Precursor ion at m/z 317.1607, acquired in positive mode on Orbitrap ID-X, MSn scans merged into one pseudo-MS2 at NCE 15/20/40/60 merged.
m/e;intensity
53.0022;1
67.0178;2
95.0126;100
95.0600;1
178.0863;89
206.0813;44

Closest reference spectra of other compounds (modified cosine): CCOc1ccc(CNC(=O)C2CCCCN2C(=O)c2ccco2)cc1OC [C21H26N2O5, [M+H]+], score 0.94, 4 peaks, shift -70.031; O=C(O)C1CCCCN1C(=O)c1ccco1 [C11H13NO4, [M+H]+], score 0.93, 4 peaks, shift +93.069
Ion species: [M+H]+
Neutral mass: 316.1535
State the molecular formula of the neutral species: C16H20N4O3
Annotated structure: Cn1nccc1CNC(=O)C1CCCCN1C(=O)c1ccco1
